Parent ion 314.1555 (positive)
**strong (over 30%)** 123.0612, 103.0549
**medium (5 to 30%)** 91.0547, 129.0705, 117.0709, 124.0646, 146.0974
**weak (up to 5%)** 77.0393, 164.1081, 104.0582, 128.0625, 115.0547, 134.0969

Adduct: [M+H]+
Neutral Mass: 313.1478
Formula: C19H20FNO2
Fragments: 123.0612 C8H8F+; 91.0547 C7H7+
Diagnostic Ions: 91.0547 = benzyl/tropylium
Rdbe: 10
Smiles: CC(C(=O)N1CC(CO)(c2ccccc2)C1)c1ccccc1F
Name: 2-(2-fluorophenyl)-1-[3-(hydroxymethyl)-3-phenylazetidin-1-yl]propan-1-one
Instrument: Bruker timsTOF Pro 2
Collision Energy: 40 eV
Ccs: 172.4
